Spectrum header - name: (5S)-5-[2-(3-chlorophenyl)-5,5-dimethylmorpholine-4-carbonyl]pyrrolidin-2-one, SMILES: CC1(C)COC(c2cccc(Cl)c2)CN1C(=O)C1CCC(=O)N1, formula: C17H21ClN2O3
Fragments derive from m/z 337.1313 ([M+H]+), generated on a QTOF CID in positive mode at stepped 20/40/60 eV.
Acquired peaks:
84.044:98 91.055:6 118.066:18 119.073:35 154.042:100 220.052:6 226.099:14 237.079:4 265.074:65 337.131:16
CCS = 179.4
